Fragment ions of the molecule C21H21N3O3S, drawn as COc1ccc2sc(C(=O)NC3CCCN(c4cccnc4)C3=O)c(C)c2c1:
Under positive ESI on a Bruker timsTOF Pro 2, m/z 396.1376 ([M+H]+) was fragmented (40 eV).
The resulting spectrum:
- > 30 %: 147.092 / 205.033
- 5–30 %: 177.038 / 191.106 / 350.097 / 396.139
- ≤ 5 %: 119.061 / 149.108 / 165.103 / 378.127
